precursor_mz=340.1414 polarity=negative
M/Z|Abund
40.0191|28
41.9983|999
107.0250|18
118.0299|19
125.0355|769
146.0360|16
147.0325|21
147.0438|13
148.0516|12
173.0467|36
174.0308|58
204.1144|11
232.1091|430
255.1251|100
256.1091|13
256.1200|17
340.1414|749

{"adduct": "[M-H]-", "formula": "C17H19N5O3", "fragments": "232.1091 C12H14N3O2-, 174.0308 C8H4N3O2-, 41.9983 CNO-", "groups": "amide; furan; pyrazole; pyrimidine", "smiles": "Cc1cc(=O)nc(-n2nc(-c3ccco3)cc2NC(=O)C(C)(C)C)[nH]1", "instrument": "Orbitrap ID-X, MSn scans merged into one pseudo-MS2", "collision_energy": "stepped or merged NCE 20/40/45/60"}
